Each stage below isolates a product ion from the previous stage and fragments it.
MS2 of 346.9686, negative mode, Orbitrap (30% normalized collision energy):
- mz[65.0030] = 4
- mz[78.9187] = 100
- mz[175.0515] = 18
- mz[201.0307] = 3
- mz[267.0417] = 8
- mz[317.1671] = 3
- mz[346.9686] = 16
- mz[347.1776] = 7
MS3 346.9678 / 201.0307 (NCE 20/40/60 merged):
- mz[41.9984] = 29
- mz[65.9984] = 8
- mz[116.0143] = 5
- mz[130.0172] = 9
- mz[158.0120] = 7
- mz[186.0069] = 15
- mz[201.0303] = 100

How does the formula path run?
C14H8BrN2O4-, minus C4H3BrO gives C10H5N2O3-
Which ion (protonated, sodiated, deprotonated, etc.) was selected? [M-H]-
From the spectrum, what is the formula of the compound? C14H9BrN2O4
Report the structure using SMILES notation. CN1C(=O)c2ccc(NC(=O)c3ccc(Br)o3)cc2C1=O
Assigned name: 5-bromo-N-(2-methyl-1,3-dioxo-2,3-dihydro-1H-isoindol-5-yl)furan-2-carboxamide
